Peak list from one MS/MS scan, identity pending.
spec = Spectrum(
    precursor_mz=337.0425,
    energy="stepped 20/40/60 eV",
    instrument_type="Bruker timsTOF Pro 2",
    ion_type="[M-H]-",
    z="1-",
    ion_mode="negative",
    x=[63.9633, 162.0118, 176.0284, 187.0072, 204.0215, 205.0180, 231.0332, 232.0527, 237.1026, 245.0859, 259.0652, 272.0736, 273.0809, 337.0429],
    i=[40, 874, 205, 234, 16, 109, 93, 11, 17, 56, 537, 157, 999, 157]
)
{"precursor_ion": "C15H14ClN2O3S-", "formula": "C15H15ClN2O3S", "groups": "amide, benzene ring, pyridine, aryl chloride", "smiles": "CC1(C)C(NC(=O)c2ccnc3cc(Cl)ccc23)CS1(=O)=O"}
